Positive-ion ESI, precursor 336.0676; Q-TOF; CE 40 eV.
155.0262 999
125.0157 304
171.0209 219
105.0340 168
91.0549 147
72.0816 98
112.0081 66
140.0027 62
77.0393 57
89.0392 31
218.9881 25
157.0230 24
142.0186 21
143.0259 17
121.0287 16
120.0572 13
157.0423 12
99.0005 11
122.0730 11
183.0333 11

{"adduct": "[M+H]+", "formula": "C13H18ClNO5S", "rdbe": "5", "smiles": "CCCN(CC(=O)O)S(=O)(=O)c1cc(Cl)c(OC)cc1C"}
